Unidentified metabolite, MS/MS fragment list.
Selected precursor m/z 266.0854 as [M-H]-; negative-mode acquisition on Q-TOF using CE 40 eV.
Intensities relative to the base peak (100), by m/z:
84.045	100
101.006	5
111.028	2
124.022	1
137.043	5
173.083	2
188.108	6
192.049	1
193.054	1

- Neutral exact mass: 267.0929
- Elemental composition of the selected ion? C13H16NO3S-
- Peak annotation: 137.043 C8H9S-, 84.045 C4H6NO-
- Assign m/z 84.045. C4H6NO-
- From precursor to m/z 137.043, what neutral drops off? C5H7NO3
- So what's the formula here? C13H17NO3S
- Unsaturation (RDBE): 6
- Functional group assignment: carboxylic acid, amide, thiophene
- Compound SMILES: Cc1cc(C(C)NC(=O)C2(C(=O)O)CC2)c(C)s1
